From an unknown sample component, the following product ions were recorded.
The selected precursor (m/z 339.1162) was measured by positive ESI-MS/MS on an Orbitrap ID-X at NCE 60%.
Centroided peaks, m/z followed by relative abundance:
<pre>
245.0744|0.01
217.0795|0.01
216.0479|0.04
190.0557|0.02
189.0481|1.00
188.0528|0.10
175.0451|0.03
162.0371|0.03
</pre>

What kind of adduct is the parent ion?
[M+H]+
Neutral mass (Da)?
338.1089
Which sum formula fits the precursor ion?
C19H19N2O2S+
Product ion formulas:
216.0479 C12H10NOS+, 189.0481 C10H9N2S+, 175.0451 C10H9NS+, 162.0371 C9H8NS+
Give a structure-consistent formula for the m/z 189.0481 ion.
C10H9N2S+
m/z 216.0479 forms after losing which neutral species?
C7H9NO
Best-fit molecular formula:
C19H18N2O2S
What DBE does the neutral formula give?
12
Which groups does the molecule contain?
amide, benzene ring, pyridine, thiophene
Give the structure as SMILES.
CC(Oc1ccccc1)C(=O)NCc1ccnc(-c2ccsc2)c1
